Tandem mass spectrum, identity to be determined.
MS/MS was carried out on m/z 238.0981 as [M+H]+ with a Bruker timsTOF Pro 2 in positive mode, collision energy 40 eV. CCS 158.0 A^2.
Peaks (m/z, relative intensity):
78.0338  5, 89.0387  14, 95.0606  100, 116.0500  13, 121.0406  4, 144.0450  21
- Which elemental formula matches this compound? C14H11N3O
- Structural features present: amide; benzene ring; pyridine; indole
- Annotated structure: O=C(Nc1ccncc1)c1cc2ccccc2[nH]1
